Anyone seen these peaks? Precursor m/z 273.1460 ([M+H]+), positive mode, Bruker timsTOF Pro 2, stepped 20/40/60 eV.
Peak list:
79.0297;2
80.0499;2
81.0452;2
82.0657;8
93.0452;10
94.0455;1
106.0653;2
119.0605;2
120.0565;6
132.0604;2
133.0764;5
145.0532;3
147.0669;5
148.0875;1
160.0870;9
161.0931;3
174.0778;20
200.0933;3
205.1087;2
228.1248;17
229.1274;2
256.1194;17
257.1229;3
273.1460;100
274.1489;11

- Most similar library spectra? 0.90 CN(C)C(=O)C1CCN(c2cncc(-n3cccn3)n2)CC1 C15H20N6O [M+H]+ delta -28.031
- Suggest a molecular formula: C13H16N6O
- Annotated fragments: 256.1194 C13H14N5O+; 228.1248 C12H14N5+; 174.0778 C8H8N5+
- Propose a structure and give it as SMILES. C(N)(=O)C1CCN(c2cncc(-n3cccn3)n2)CC1
